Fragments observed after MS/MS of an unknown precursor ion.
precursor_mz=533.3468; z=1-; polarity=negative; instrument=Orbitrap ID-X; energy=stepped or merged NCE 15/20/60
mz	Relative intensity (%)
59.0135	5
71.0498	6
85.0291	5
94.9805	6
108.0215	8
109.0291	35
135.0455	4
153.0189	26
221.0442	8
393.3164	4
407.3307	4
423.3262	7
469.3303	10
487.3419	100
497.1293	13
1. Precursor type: [M+HCOO]-
2. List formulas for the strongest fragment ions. 487.3419 C30H47O5-, 469.3303 C30H45O4-, 109.0291 C6H5O2-
3. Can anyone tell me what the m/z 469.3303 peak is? C30H45O4-
4. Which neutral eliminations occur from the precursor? CH2O2 (formic acid from the adduct) to 487.3419
5. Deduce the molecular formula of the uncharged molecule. C30H48O5
6. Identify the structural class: Triterpenoids
7. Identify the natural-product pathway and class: Terpenoids; Triterpenoids
8. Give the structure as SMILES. CC1CCC2(C(=O)O)CCC3(C)C(=CCC4C5(C)CC(O)C(O)C(C)(C)C5CCC43C)C2C1(C)O
9. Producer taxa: Eriobotrya japonica, Musanga cecropioides and others
